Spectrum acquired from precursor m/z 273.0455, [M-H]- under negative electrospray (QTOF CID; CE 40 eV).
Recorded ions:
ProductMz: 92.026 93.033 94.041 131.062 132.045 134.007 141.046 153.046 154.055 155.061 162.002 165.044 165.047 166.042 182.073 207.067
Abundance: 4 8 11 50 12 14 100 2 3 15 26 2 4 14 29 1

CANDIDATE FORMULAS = C12H10N4O2S (+1.2 ppm), C7H13F3N4S2 (-2.2 ppm), C12H7FN4O3 (+9.3 ppm); 44 CHNOPSFCl formulas within 10 ppm
FORMULA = C12H10N4O2S
PRECURSOR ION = C12H9N4O2S-
FRAGMENTS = 162.002 C8H4NOS-, 134.007 C7H4NS-, 94.041 C4H4N3-
RDBE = 10
SMILES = Cc1cc(C#N)ccc1S(=O)(=O)Nc1cnccn1
